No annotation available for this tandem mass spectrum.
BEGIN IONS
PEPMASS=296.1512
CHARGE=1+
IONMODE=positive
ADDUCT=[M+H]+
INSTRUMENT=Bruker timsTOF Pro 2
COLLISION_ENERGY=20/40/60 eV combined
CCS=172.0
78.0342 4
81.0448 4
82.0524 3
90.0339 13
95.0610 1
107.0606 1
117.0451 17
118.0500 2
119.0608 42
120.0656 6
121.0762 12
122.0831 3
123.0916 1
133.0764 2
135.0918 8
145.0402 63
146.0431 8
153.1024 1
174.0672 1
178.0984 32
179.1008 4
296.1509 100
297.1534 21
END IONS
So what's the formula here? C16H17N5O
Identify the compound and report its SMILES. c1cccn2c(C(=O)NCC3CCc4nccn4C3)cnc12
What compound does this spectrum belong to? N-({5H,6H,7H,8H-imidazo[1,2-a]pyridin-6-yl}methyl)imidazo[1,2-a]pyridine-3-carboxamide
